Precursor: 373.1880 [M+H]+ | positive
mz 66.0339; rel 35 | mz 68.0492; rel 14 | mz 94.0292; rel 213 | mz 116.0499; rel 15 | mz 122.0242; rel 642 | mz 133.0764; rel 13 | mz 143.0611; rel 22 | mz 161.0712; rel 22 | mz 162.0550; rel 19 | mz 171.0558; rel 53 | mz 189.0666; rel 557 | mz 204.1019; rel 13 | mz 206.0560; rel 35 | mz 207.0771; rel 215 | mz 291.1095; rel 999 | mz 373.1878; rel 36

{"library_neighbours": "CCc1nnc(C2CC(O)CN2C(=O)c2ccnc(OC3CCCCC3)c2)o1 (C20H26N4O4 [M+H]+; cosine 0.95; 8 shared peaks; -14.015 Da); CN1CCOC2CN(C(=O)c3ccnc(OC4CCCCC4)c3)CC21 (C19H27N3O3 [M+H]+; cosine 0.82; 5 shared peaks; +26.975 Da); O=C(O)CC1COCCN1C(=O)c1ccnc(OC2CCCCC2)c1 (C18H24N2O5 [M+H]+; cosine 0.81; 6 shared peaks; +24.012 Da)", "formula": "C19H24N4O4", "fragments": "291.1095 C13H15N4O4+; 207.0771 C10H11N2O3+; 189.0666 C10H9N2O2+; 171.0558 C10H7N2O+; 122.0242 C6H4NO2+; 94.0292 C5H4NO+; 66.0339 C4H4N+", "groups": "amide, alcohol, pyridine, pyrrolidine", "smiles": "Cc1nnc(C2CC(O)CN2C(=O)c2ccnc(OC3CCCCC3)c2)o1", "instrument": "Bruker timsTOF Pro 2", "collision_energy": "20/40/60 eV combined", "ccs": "190.7"}
